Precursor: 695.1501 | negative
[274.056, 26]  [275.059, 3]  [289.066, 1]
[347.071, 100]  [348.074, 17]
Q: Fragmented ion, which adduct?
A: [2M-H]-
Q: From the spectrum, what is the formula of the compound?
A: C16H16N2O5S
Q: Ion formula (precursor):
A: C32H31N4O10S2-
Q: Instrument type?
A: Bruker timsTOF Pro 2
Q: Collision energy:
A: 40 eV
Q: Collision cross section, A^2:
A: 236.2
